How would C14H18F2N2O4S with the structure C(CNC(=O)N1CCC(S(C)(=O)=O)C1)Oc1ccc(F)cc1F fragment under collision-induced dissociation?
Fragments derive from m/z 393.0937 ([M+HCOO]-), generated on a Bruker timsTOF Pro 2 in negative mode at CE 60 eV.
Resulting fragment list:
89.004 ... 11%, 109.009 ... 15%, 129.016 ... 100%
